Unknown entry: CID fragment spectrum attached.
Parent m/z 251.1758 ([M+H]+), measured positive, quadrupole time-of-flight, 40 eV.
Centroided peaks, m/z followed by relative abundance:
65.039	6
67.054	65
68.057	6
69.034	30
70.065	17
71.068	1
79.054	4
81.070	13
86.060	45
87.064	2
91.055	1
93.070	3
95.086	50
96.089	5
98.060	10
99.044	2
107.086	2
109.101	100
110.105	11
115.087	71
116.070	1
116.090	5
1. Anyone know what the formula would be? C14H22N2O2
2. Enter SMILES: CC1(C(N)=O)CN(C(=O)CC2CC3CCC2C3)C1
